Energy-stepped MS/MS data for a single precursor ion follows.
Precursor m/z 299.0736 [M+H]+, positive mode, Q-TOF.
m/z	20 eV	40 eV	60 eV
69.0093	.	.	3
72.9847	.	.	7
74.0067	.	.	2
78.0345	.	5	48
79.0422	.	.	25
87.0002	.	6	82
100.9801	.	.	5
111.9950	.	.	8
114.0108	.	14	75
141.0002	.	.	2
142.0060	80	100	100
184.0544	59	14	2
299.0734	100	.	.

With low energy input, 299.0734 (C12H16ClN4OS+) is the prominent product ion; with high energy input, 142.0060 (C6H5ClNO+) is.
1. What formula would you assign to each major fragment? 184.0544 C7H10N3OS+; 142.0060 C6H5ClNO+; 114.0108 C5H5ClN+; 79.0422 C5H5N+; 78.0345 C5H4N+
2. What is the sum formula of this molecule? C12H15ClN4OS
3. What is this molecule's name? 4-chloro-1-methyl-N-[5-(2-methylpropyl)-1,3,4-thiadiazol-2-yl]-1H-pyrrole-2-carboxamide
4. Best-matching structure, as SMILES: CC(C)Cc1nnc(NC(=O)c2cc(Cl)cn2C)s1
